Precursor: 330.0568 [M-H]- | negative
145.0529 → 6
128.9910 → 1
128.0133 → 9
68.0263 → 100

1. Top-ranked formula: C15H11ClFN5O
2. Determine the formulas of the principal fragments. 128.0133 C8H2NO-; 68.0263 C2H2N3-
3. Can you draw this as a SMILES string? O=C(NCc1ccc(F)c(Cl)c1)c1ccnc(-n2cncn2)c1
4. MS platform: Bruker timsTOF Pro 2
5. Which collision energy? 60 eV
6. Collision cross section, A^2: 177.2
